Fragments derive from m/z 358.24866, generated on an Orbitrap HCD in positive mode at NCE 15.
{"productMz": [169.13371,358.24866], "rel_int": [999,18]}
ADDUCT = [M+H]+
NEUTRAL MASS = 357.2416
CANDIDATE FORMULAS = C21H31N3O2 (-0.7 ppm), C12H33FN7O2P (-1.0 ppm), C18H35ClF3N (+1.0 ppm), C14H31N9S (-2.6 ppm), C14H28FN9O (+3.6 ppm); 11 CHNOPSFCl formulas within 5 ppm
FORMULA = C21H31N3O2
FRAGMENTS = 169.13371 C9H17N2O+
SMILES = Cc1cc(C)cc(CC(C)NC(=O)N2CCCCC2C2CNC(=O)C2)c1
